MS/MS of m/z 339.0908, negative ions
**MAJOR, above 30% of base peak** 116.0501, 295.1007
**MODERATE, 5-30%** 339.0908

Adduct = [M-H]-
Formula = C19H17ClN2O2
Fragments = 295.1007 C18H16ClN2-, 116.0501 C8H6N-
Smiles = CCCN1C(=O)C(O)(c2c[nH]c3ccccc23)c2cc(Cl)ccc21
Instrument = Orbitrap ID-X
Collision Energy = NCE 20%
